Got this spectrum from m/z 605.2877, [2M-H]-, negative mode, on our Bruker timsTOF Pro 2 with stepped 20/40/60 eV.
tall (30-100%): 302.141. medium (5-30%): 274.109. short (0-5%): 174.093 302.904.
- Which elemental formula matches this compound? C17H21NO4
- Identify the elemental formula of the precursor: C34H41N2O8-
- Fragmentation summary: 302.141 C17H20NO4-; 274.109 C15H16NO4-
- Total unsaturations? 8
- Any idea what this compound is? 4-hydroxy-1-(1-phenylcyclobutanecarbonyl)piperidine-4-carboxylic acid
- Connectivity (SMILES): O=C(O)C1(O)CCN(C(=O)C2(c3ccccc3)CCC2)CC1
